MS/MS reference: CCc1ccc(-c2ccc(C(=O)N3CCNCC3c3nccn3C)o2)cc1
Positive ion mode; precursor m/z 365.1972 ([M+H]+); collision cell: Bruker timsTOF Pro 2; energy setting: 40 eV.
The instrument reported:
tall: 199.0757 / 97.0765
medium: 283.1447 / 242.1178 / 150.1030 / 143.0859 / 83.0609
short: 193.1088 / 150.0665 / 124.0874 / 109.0763 / 107.0608
